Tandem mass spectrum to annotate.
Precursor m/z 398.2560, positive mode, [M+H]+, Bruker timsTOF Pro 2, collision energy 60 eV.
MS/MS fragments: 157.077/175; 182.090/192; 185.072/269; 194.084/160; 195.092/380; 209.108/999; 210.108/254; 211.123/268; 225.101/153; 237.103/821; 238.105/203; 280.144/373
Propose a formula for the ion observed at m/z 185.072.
C11H9N2O+
Give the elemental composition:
C22H31N5O2
Identify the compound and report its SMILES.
O=C(NCC)c1cn(-c2ccccc2)nc1C1CCCN(C(C)C(=O)N(C)C)C1
Title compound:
3-{1-[1-(dimethylcarbamoyl)ethyl]piperidin-3-yl}-N-ethyl-1-phenyl-1H-pyrazole-4-carboxamide
